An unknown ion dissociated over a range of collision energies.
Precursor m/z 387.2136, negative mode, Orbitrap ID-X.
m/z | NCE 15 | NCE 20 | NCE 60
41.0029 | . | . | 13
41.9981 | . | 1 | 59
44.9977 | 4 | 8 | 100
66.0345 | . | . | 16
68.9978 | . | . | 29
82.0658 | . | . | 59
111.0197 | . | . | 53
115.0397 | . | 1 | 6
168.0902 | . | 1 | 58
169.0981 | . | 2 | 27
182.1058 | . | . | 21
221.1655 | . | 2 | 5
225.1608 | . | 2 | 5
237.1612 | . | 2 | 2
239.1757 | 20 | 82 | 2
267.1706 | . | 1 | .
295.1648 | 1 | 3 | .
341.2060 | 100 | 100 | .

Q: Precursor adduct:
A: [M+HCOO]-
Q: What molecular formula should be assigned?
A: C17H30N2O5
Q: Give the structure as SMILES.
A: CCOC(=O)C1OC1C(=O)NC(CC(C)C)C(=O)NCCC(C)C
Q: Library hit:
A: Aloxistatin
